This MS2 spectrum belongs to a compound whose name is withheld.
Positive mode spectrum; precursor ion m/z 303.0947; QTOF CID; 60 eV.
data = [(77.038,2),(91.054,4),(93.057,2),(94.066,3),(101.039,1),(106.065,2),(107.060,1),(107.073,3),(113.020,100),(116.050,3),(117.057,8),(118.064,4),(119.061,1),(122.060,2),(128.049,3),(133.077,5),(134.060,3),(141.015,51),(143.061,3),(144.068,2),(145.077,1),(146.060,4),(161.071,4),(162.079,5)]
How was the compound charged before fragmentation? [M+H]+. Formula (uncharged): C16H12F2N2O2. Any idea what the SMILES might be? O=C1CCc2cc(NC(=O)c3cc(F)cc(F)c3)ccc2N1. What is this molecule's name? 3,5-difluoro-N-(2-oxo-1,2,3,4-tetrahydroquinolin-6-yl)benzamide.
